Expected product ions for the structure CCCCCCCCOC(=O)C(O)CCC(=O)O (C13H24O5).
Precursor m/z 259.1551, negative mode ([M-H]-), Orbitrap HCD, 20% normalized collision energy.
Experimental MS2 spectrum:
129.0189 100
101.0240 52
85.0291 25
259.1537 4
